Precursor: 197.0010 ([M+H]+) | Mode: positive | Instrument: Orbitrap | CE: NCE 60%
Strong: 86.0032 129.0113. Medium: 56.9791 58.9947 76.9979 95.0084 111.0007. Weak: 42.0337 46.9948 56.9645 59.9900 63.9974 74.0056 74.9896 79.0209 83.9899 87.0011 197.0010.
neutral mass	195.9943
precursor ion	C7H5N2O3S+
formula	C7H4N2O3S
rdbe	7
groups	carboxylic acid, thiazole, pyrimidine
smiles	O=C(O)c1cnc2sccn2c1=O
